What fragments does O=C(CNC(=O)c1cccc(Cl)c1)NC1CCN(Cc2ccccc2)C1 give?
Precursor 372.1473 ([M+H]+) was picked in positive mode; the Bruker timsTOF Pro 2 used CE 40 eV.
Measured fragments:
strong (>30%): 91.055 138.996
medium (5-30%): 177.139
weak (<5%): 85.077 111.000 160.113 168.022 187.124 372.148
CCS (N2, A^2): 193.4
